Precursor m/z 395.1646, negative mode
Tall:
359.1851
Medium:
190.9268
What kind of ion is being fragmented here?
[M+Cl]-
Assigned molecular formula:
C22H24N4O
Annotated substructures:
amide; tertiary amine; benzene ring; imidazole
Resolved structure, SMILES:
O=C(NCCc1cnc[nH]1)C1CN(C(c2ccccc2)c2ccccc2)C1
Which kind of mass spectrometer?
Orbitrap ID-X
Collision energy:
NCE 20
